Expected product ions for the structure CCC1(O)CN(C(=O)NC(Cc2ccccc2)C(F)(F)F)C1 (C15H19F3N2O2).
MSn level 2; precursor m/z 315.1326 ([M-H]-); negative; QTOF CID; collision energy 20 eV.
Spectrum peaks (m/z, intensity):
**INTENSE (>30%)** 100.0770 [C5H10NO-] / 125.0716 [C6H9N2O-] / 156.0816 / 176.0883 / 231.1299 [C14H16FN2-] / 295.1269 [C15H17F2N2O2-] / 315.1324 [C15H18F3N2O2-]
**MODERATE (5-30%)** 275.1197 [C15H16FN2O2-]
Ion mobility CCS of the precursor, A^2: 167.0
